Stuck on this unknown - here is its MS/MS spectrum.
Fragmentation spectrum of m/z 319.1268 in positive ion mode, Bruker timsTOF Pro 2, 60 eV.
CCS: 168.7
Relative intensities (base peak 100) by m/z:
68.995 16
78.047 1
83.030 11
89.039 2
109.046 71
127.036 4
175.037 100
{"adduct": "[M+H]+", "neutral_mass": "318.1191", "formula": "C14H17F3N2O3", "groups": "amide, tertiary amine, benzene ring, morpholine, trifluoromethyl", "smiles": "N1(Cc2ccc(OC(F)(F)F)cc2)CCOC(C)C1C(N)=O"}
